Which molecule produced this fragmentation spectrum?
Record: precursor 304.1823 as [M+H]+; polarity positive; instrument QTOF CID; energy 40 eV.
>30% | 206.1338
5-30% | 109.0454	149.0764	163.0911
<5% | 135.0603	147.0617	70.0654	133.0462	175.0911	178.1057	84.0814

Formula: C17H22FN3O
Smiles: CCc1nnc(CN2CCCC(c3ccc(F)cc3)CC2)o1
